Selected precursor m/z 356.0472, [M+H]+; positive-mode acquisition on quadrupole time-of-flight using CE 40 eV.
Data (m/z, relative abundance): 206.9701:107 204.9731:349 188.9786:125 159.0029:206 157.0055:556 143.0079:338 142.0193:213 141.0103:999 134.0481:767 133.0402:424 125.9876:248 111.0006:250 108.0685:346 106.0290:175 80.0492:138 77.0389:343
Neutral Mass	355.0394
Precursor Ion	C14H15ClN3O4S+
Fragments	204.9731 C7H6ClO3S+; 141.0103 C7H6ClO+; 133.0402 C7H5N2O+
Diagnostic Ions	77.0389 = phenyl
Formula	C14H14ClN3O4S
Rdbe	9
Groups	methoxy; aniline nitrogen; sulfonamide; urea; benzene ring; aryl chloride
Smiles	COc1ccc(S(=O)(=O)Nc2cccc(NC(N)=O)c2)cc1Cl
Name	[3-(3-chloro-4-methoxybenzenesulfonamido)phenyl]urea
